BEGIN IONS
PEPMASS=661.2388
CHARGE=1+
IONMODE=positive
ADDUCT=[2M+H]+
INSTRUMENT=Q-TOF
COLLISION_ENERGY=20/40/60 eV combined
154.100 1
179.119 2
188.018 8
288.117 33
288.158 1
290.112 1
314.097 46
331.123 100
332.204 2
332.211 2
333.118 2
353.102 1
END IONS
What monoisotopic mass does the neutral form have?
330.1150
Suggest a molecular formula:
C16H18N4O2S
Determine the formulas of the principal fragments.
288.117 C15H18N3OS+; 188.018 C10H6NOS+
SMILES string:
NC(=O)N1CCCN(C(=O)c2ncsc2-c2ccccc2)CC1
